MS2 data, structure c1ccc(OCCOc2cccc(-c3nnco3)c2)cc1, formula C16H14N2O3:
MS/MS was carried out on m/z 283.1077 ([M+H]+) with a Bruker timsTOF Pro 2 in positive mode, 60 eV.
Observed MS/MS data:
77.040|81%
89.039|5%
90.035|8%
91.056|100%
92.027|30%
93.034|32%
93.071|8%
103.055|17%
115.055|43%
119.051|18%
121.029|14%
134.048|18%
141.071|20%
152.063|6%
165.071|5%
168.057|4%
169.065|6%
170.074|10%
176.063|4%
